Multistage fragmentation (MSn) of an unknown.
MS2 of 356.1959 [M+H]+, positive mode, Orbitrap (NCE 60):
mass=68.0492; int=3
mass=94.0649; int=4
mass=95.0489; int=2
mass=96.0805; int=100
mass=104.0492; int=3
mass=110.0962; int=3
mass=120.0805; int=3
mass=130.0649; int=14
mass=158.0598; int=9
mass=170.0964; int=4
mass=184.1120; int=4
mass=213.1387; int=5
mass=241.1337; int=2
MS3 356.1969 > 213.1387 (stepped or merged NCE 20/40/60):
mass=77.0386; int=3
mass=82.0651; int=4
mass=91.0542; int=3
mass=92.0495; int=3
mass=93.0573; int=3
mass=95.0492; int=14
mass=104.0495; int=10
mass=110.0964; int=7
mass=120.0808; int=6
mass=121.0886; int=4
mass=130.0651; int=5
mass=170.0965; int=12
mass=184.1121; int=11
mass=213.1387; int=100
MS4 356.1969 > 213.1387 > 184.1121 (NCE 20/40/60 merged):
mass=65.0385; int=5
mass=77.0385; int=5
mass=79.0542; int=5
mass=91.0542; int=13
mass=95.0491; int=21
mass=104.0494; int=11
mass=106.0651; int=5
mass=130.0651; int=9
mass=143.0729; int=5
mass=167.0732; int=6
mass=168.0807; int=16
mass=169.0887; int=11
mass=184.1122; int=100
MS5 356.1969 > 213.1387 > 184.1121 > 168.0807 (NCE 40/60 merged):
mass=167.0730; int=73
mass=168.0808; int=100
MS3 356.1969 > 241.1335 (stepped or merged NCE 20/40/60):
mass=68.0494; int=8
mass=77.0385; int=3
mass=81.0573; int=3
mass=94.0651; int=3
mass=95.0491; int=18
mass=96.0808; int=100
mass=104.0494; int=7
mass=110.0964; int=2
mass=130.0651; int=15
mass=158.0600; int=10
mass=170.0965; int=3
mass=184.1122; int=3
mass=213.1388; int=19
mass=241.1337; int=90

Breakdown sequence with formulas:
C20H26N3O3+ -(C6H9NO3)-> C14H17N2+ -(CH3N)-> C13H14N+ -(CH4)-> C12H10N+
C20H26N3O3+ -(C5H9NO2)-> C15H17N2O+
- From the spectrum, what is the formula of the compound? C20H25N3O3
- SMILES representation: O=C(C1CCCCN1Cc1cc(-c2ccccc2)no1)N1CCOCC1
